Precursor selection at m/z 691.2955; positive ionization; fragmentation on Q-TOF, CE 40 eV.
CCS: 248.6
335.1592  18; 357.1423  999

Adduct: [2M+Na]+
Neutral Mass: 334.1529
Formula: C17H22N2O5
Fragments: 357.1423 C17H22N2NaO5+
